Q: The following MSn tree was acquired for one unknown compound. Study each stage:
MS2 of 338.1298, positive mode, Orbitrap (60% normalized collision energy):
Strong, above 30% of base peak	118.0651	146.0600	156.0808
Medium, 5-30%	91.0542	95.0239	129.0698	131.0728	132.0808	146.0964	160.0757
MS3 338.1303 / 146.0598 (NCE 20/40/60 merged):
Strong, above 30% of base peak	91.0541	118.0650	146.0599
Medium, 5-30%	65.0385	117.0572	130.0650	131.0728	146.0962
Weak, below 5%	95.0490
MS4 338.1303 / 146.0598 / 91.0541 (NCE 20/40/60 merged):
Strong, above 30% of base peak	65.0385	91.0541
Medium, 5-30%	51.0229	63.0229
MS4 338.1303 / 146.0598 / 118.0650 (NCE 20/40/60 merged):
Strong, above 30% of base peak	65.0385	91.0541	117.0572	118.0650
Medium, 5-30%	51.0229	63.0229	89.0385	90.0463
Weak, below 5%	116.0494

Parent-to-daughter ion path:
C19H17FN3O2+, minus C10H9FN2O gives C9H8NO+, minus C2HNO gives C7H7+
C19H17FN3O2+, minus C10H9FN2O gives C9H8NO+, minus CO gives C8H8N+
- Adduct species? [M+H]+
- Empirical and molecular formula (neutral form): C19H16FN3O2
- Give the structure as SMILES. O=C1Cc2cc(CCCc3nc(-c4ccc(F)cc4)no3)ccc2N1
